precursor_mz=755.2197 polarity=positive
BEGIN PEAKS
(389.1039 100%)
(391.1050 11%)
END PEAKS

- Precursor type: [2M+Na]+
- Molecular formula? C19H18N4O2S
- Parent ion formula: C38H36N8NaO4S2+
- Which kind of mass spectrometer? Bruker timsTOF Pro 2
- Energy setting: 40 eV
- Collision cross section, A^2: 244.8
